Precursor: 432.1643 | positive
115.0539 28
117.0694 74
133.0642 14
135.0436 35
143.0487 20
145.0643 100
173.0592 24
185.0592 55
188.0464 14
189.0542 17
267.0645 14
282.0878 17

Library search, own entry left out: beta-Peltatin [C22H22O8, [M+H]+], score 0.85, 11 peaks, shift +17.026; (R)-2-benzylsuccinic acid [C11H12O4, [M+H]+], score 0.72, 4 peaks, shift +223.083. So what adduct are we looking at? [M+NH4]+. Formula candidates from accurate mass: C21H17F3N4O2 (+0.3 ppm), C10H22F4N6O5S (-0.9 ppm), C15H24F6O4S (+1.3 ppm), C22H22O8 (-2.4 ppm), C14H28FN4O3PS2 (-4.8 ppm); 99 CHNOPSFCl formulas within 5 ppm. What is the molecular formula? C22H22O8. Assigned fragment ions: 282.0878 C17H14O4+, 189.0542 C11H9O3+, 185.0592 C12H9O2+, 173.0592 C11H9O2+, 145.0643 C10H9O+, 143.0487 C10H7O+, 135.0436 C8H7O2+, 115.0539 C9H7+. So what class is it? Lignans, neolignans and related compounds > Lignan lactones > Podophyllotoxins. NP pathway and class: Shikimates and Phenylpropanoids > Lignans > Arylnaphthalene and aryltetralin lignans. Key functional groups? lactone, alcohol, methoxy, benzene ring. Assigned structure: COc1cc(C2c3cc4c(cc3C(O)C3COC(=O)C23)OCO4)cc(OC)c1OC. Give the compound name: podophyllotoxin. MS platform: Orbitrap ID-X. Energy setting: 60% (normalized).
